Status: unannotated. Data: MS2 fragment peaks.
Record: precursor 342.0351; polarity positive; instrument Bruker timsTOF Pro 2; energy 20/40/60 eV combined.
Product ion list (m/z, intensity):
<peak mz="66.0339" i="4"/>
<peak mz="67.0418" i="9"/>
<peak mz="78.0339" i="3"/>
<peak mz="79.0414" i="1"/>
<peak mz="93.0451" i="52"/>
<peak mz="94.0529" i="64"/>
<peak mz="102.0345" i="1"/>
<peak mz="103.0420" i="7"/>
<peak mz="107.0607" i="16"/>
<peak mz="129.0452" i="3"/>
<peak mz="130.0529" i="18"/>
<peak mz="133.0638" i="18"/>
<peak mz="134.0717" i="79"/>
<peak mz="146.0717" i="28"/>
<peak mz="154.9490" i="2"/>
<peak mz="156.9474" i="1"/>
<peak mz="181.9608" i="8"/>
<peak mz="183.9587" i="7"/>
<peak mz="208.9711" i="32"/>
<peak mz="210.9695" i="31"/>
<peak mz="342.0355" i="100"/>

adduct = [M+H]+
formula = C15H12BrN5
smiles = N#Cc1cc(Br)ccc1NCCc1nnc2ccccn12
